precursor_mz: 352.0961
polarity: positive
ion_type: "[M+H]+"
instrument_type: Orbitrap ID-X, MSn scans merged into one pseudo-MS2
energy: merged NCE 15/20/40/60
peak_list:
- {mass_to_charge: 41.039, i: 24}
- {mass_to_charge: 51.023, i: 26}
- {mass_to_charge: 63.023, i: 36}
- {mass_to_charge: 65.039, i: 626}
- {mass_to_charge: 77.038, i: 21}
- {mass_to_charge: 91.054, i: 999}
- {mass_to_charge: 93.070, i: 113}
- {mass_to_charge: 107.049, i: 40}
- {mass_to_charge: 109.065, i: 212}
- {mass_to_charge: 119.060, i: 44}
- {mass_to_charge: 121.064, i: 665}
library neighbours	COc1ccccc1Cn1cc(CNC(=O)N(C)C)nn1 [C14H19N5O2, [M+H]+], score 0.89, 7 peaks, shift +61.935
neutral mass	351.0889
formula	C15H17N3O5S
precursor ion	C15H18N3O5S+
groups	carboxylic acid; methoxy; sulfonamide; benzene ring; pyrazole
smiles	O(C)c1ccccc1CN(C1CC1)S(=O)(=O)c1[nH]ncc1C(=O)O
